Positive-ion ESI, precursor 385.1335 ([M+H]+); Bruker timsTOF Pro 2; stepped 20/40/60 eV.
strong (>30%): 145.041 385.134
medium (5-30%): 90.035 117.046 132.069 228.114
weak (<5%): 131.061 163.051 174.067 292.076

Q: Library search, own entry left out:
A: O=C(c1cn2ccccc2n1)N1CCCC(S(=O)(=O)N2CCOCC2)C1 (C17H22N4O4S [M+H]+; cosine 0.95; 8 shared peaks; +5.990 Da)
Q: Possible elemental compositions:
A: C19H20N4O3S (+1.6 ppm), C22H16F4N2 (+3.3 ppm), C12H24ClF3N2O6 (-3.3 ppm), C12H22F5N2O4P (+6.5 ppm), C10H19F2N8O4P (+7.1 ppm); 132 CHNOPSFCl formulas within 10 ppm
Q: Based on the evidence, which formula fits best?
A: C19H20N4O3S
Q: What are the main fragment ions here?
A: 228.114 C13H14N3O+; 145.041 C8H5N2O+; 117.046 C7H5N2+; 90.035 C6H4N+
Q: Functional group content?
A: amide; aniline nitrogen; sulfonamide; benzene ring; pyridine; piperidine; imidazole
Q: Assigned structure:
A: O=C(c1cn2ccccc2n1)N1CCCC(S(=O)(=O)Nc2ccccc2)C1
Q: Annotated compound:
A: 1-{imidazo[1,2-a]pyridine-2-carbonyl}-N-phenylpiperidine-3-sulfonamide
